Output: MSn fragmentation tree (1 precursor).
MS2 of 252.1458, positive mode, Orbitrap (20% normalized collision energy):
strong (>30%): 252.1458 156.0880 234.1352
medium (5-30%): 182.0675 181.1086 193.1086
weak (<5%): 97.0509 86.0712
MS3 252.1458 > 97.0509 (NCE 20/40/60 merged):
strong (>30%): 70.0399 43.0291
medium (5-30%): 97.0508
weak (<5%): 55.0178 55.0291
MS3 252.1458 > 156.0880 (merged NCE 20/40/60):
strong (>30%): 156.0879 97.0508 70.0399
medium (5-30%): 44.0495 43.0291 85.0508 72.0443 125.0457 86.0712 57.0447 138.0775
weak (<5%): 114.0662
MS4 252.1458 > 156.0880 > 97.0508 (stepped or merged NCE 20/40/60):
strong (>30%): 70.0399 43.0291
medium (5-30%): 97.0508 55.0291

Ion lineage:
C11H18N5O2+ -(C8H13NO2)-> C3H5N4+
C11H18N5O2+ -(C6H8O)-> C5H10N5O+ -(C2H5NO)-> C3H5N4+
Name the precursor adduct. [M+H]+. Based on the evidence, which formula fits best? C11H17N5O2. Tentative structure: CNC(=O)Cn1cnc(NC(=O)CCC2CC2)n1.
